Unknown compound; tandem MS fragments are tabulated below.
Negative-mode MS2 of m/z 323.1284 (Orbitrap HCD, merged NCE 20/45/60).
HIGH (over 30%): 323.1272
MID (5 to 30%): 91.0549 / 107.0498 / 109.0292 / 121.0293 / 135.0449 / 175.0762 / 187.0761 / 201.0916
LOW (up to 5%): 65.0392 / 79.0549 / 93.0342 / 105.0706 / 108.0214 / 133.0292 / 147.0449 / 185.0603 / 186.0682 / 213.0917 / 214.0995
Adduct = [M-H]-
Neutral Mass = 324.1362
Formula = C20H20O4
Groups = phenol; benzene ring
Name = Glabridin
Smiles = CC1(C)C=Cc2c(ccc3c2OCC(c2ccc(O)cc2O)C3)O1
